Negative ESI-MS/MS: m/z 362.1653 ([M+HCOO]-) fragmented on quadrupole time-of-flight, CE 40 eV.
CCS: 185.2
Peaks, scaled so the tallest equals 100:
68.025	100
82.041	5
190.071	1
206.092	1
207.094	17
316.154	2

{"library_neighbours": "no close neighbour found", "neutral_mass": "317.1652", "formula": "C16H20FN5O", "precursor_ion": "C17H21FN5O3-", "smiles": "CC(Cn1cncn1)NC(=O)NCC1(c2cccc(F)c2)CC1"}
